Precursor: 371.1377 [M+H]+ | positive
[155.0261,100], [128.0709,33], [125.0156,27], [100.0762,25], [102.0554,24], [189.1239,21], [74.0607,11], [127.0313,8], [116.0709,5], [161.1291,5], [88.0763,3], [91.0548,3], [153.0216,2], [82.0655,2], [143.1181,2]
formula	C17H23ClN2O5
diagnostic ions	125.0156 = chlorobenzyl; 100.0762 = methylene-morpholinium; 91.0548 = benzyl/tropylium
smiles	COc1ccc(Cl)cc1CC(=O)N1CCOC(CN(C)CC(=O)O)C1
instrument	Bruker timsTOF Pro 2
collision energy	40 eV
ccs	178.1
